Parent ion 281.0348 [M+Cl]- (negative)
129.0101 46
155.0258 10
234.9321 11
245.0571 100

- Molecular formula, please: C9H11FN2O5
- Can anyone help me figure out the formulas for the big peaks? 245.0571 C9H10FN2O5-, 155.0258 C6H4FN2O2-, 129.0101 C4H2FN2O2-
- From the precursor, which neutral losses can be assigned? ClH (hydrogen chloride) to 245.0571
- rdbe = 5
- Class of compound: Nucleosides, nucleotides, and analogues > Pyrimidine nucleosides > Pyrimidine 2-deoxyribonucleosides
- Name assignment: floxuridine
- In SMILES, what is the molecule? O=c1[nH]c(=O)n(C2CC(O)C(CO)O2)cc1F
- MS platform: Orbitrap ID-X
- CE: NCE 20
